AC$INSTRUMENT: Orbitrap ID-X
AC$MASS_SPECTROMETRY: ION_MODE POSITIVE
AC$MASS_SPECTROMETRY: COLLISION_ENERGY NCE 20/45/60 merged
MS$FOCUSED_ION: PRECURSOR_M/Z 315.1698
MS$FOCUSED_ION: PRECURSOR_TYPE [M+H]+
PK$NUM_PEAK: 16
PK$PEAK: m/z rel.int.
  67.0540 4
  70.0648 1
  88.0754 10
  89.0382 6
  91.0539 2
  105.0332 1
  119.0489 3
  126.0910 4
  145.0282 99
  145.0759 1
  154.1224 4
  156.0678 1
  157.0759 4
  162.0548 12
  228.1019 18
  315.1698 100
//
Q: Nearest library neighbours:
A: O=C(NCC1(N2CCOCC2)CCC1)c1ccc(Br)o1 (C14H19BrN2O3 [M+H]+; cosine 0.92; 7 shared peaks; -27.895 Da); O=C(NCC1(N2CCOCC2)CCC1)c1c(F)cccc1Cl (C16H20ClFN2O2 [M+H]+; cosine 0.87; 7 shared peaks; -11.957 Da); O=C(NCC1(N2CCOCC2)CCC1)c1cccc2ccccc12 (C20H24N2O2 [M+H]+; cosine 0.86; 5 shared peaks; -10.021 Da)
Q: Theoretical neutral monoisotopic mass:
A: 314.1630
Q: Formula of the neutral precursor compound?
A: C18H22N2O3
Q: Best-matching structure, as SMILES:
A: c1cccc2cc(C(=O)NCC3(N4CCOCC4)CCC3)oc12
